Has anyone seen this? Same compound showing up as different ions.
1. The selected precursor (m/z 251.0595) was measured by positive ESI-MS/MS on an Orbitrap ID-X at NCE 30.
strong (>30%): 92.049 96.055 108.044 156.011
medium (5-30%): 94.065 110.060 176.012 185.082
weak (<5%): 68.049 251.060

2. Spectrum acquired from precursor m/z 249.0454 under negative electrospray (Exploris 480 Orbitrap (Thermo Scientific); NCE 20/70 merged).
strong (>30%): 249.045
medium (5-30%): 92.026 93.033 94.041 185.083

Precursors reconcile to 250.0522 from 251.0595 as [M+H]+; 250.0527 from 249.0454 as [M-H]-.
What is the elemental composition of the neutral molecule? C10H10N4O2S
Fragment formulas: from the [M-H]- precursor, 94.041 C4H4N3-; 93.033 C4H3N3-; 92.026 C4H2N3-
To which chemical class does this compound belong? Benzenoids > Benzene and substituted derivatives > Benzenesulfonamides
What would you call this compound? sulfadiazine
Candidate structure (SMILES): Nc1ccc(S(=O)(=O)Nc2ncccn2)cc1
